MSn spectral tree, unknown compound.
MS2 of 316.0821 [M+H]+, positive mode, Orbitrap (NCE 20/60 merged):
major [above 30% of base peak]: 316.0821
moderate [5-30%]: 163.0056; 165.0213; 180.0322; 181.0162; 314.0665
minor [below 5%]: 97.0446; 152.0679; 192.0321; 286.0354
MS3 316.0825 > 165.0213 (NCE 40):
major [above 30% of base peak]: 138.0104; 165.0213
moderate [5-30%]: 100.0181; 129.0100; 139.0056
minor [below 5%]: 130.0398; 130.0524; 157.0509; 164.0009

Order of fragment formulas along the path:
C14H14ClF3N3+ -(C6H8F3N)-> C8H6ClN2+
1. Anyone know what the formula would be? C14H13ClF3N3
2. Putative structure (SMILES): FC(F)(F)C1CCN(c2cnc3cc(Cl)ccc3n2)CC1
